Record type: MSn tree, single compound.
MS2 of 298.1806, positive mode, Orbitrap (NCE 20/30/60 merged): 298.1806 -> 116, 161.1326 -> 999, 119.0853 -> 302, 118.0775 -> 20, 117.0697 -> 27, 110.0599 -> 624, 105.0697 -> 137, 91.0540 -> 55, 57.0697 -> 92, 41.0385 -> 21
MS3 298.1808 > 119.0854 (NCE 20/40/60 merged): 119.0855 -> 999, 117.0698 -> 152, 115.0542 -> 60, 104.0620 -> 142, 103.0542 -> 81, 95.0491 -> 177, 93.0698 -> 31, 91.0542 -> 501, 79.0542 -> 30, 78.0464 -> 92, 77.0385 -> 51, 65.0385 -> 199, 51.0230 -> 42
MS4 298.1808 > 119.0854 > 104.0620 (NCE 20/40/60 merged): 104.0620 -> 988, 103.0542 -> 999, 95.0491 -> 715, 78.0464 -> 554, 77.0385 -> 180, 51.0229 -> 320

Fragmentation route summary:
C19H24NO2+ -(C10H13NO2)-> C9H11+ -(CH3)-> C8H8+
1. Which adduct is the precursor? [M+H]+
2. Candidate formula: C19H23NO2
3. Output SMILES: CC(C)Cc1ccc(C(C)C(=O)OCc2ccccn2)cc1
4. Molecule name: ibuprofen piconol
